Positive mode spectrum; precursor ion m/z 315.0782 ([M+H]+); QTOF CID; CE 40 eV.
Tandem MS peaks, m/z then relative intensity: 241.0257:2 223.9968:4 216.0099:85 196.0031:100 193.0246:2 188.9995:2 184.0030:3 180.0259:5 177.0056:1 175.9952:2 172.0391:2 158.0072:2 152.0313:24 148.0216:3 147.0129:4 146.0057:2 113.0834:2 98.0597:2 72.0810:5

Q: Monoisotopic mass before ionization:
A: 314.0701
Q: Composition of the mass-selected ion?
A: C14H14F3N2OS+
Q: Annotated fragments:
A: 216.0099 C9H5F3NS+; 196.0031 C9H4F2NS+; 184.0030 C8H4F2NS+; 147.0129 C8H5NS+; 72.0810 C4H10N+
Q: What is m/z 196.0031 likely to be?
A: C9H4F2NS+
Q: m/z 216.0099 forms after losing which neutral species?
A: C5H9NO
Q: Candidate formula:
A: C14H13F3N2OS
Q: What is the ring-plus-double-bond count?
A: 8
Q: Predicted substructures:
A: amide, nitrile, thioether, benzene ring, trifluoromethyl
Q: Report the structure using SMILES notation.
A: N#Cc1ccc(SCC(=O)NCC2CC2)cc1C(F)(F)F
